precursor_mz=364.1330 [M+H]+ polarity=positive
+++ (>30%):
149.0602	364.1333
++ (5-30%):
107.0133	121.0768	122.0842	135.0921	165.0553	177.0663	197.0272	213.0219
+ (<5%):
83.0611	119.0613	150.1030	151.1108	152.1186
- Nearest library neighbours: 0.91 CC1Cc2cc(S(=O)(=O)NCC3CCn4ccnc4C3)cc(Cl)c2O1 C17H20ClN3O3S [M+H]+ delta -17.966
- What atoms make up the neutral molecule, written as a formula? C17H21N3O4S
- Identify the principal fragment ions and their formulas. 213.0219 C9H9O4S+, 149.0602 C9H9O2+, 122.0842 C7H10N2+, 121.0768 C7H9N2+, 107.0133 C6H3O2+
- Degree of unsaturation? 9
- Identify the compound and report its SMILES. O=S(=O)(NCC1CCn2ccnc2C1)c1ccc2c(c1)OCCCO2
- What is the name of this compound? N-({5H,6H,7H,8H-imidazo[1,2-a]pyridin-7-yl}methyl)-3,4-dihydro-2H-1,5-benzodioxepine-7-sulfonamide
- Instrument: Bruker timsTOF Pro 2
- Collision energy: 40 eV
- CCS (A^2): 184.2
